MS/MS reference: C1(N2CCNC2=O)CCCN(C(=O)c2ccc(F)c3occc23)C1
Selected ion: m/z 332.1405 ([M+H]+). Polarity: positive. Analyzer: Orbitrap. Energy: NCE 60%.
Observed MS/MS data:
high at m/z 163.0190 [C9H4FO2+].
mid at m/z 107.0291 [C7H4F+], 125.0397, 163.0306.
low at m/z 153.0346.
